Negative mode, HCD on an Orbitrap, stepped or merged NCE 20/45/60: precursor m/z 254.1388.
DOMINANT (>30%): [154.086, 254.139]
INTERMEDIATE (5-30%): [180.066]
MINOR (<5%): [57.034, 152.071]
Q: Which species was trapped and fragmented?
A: [M-H]-
Q: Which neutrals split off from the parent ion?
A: C5H8O2 (C5H8O2 (Boc group as isobutene + CO2)) to 154.086
Q: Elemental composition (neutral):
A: C13H21NO4
Q: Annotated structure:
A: CC(C)(C)OC(=O)N1C(C(=O)O)CC2CCCC21
